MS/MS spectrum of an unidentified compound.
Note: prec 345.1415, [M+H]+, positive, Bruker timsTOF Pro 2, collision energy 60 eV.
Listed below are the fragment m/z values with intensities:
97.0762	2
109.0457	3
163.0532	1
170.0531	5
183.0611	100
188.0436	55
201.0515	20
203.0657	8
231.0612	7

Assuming [M+H]+, what neutral mass results? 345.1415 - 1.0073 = 344.1342 Da.
Elemental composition C19H18F2N2O2 (+1.7 ppm, RDBE 11), picked from 71 formulas within 10 ppm.
Sub-formulas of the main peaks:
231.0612 C14H9F2O+, loss of C5H10N2O
203.0657 C13H9F2+, loss of C6H10N2O2
201.0515 C13H7F2+, loss of C6H12N2O2
188.0436 C12H6F2+, loss of C7H13N2O2
170.0531 C12H7F+, loss of C7H12FN2O2
Candidate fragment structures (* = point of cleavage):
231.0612 *C(=O)c1ccc(-c2ccc(F)cc2C)c(F)c1
203.0657 *c1ccc(-c2ccc(F)cc2C)c(F)c1
201.0515 *c1ccc(-c2ccc(F)cc2C)c(F)c1
188.0436 *c1ccc(-c2ccc(F)cc2*)c(F)c1
Record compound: 1-{2,4'-difluoro-2'-methyl-[1,1'-biphenyl]-4-carbonyl}-1,4-diazepan-5-one [C19H18F2N2O2] Cc1cc(F)ccc1-c1ccc(C(=O)N2CCNC(=O)CC2)cc1F
